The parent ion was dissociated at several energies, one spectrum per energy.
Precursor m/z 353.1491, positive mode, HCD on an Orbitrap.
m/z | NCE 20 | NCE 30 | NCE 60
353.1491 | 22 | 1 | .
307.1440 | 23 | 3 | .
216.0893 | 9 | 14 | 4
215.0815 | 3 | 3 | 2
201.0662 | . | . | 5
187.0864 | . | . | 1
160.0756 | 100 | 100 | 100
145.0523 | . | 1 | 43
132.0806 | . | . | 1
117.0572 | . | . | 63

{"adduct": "[M+H]+", "fragments": "307.1440 C19H19N2O2+, 216.0893 C12H12N2O2+, 160.0756 C10H10NO+, 145.0523 C9H7NO+, 117.0572 C8H7N+", "formula": "C20H20N2O4", "class": "Carboxylic acids and derivatives / Amino acids, peptides, and analogues", "smiles": "C(=O)(O)C(Cc1ccccc1)NC(=O)Cn1ccc2cc(OC)ccc21"}
